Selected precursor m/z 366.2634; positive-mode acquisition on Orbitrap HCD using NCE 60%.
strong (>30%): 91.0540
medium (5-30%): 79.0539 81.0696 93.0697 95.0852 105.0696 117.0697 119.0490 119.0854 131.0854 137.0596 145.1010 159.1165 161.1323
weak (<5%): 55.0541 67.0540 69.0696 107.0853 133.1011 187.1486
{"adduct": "[M+NH4]+", "formula": "C21H32O4", "smiles": "C=C(C(=O)O)C1CC(OC(=O)CC(C)CC)C2(C)CCCC(=C)C2C1"}
